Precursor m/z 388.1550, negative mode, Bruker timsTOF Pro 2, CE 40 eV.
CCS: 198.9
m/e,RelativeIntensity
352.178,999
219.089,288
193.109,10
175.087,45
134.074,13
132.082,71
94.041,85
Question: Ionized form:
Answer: [M+Cl]-
Question: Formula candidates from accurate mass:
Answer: C19H23N5O2 (+1.2 ppm), C13H28ClN5O4 (+7.4 ppm), C11H24FN7O5 (+9.4 ppm); 34 CHNOPSFCl formulas within 10 ppm
Question: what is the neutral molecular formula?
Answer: C19H23N5O2
Question: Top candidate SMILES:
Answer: Cc1nc(C2CC2)ccc1C(=O)NC1CCOCC1Nc1ccncn1
